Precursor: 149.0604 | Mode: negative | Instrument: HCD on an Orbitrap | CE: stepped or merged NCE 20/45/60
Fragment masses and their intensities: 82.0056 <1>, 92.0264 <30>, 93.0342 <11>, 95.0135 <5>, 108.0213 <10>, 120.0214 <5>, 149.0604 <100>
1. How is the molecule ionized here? [M-H]-
2. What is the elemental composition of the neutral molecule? C9H10O2
3. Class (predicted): Organic oxygen compounds > Organooxygen compounds > Carbonyl compounds
4. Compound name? 4'-Hydroxypropiophenone
5. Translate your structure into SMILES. CCC(=O)c1ccc(O)cc1
